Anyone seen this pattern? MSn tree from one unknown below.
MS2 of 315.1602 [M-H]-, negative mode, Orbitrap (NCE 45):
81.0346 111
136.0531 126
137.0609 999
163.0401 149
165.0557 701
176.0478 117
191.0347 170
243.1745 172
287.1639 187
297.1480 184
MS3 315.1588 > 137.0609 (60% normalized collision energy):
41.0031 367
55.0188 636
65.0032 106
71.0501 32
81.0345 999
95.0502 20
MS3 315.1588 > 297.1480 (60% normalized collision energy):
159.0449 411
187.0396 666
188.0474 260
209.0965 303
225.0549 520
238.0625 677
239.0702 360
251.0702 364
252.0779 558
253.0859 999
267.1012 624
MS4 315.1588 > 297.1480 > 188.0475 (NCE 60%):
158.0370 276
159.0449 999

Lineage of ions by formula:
C19H23O4- -(C11H14O2)-> C8H9O2-
C19H23O4- -(H2O)-> C19H21O3- -(C8H13)-> C11H8O3-
Formula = C19H24O4
Class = Organooxygen compounds / Carbonyl compounds
Np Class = Polyketides / Aromatic polyketides
Smiles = CCC(C)C=C(C)C=CC(=O)Cc1cc(O)c(C)c(O)c1C=O
Name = 6-[(3E,5E,7S)-5,7-dimethyl-2-oxonona-3,5-dienyl]-2,4-dihydroxy-3-methylbenzaldehyde
Reported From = Penicillium sclerotiorum, Aspergillus nidulans
